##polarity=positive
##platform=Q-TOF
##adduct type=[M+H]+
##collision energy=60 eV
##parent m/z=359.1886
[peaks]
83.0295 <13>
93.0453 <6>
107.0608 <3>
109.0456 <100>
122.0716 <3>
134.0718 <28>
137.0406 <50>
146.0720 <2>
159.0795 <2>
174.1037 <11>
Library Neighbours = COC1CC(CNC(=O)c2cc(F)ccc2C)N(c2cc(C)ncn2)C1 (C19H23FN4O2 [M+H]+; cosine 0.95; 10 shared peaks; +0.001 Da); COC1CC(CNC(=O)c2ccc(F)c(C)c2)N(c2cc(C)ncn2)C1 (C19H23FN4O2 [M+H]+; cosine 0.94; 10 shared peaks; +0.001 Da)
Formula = C19H23FN4O2
Diagnostic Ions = 109.0456 = fluorobenzyl
Smiles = COC1CC(CNC(=O)c2cccc(F)c2C)N(c2cc(C)ncn2)C1
